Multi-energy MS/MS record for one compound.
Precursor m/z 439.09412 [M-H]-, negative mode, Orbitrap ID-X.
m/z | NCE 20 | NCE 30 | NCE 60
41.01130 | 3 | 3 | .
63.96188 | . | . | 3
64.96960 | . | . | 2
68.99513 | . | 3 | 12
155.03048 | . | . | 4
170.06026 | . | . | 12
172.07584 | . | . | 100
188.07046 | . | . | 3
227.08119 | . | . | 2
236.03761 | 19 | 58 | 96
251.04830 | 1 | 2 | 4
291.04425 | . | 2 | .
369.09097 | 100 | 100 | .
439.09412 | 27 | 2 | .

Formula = C20H19F3N2O4S
Smiles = O=C1CCc2cc(S(=O)(=O)NCC(O)(c3ccccc3)C(F)(F)F)cc3c2N1CC3
